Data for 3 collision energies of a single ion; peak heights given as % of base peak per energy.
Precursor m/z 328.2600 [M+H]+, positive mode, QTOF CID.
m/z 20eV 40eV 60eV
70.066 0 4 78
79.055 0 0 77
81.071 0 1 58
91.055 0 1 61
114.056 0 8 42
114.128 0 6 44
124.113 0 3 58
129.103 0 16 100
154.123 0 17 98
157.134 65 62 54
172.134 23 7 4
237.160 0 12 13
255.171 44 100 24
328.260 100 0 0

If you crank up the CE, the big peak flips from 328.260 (C17H34N3O3+) to 129.103 (C6H13N2O+).
Major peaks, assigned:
255.171 C13H23N2O3+; 237.160 C13H21N2O2+; 172.134 C9H18NO2+; 157.134 C8H17N2O+; 154.123 C9H16NO+; 129.103 C6H13N2O+; 124.113 C8H14N+; 114.128 C7H16N+
Give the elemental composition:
C17H33N3O3
Translate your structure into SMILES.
CCN(CC)C(C)CNC(=O)N1CCCC1C1COCCC1O
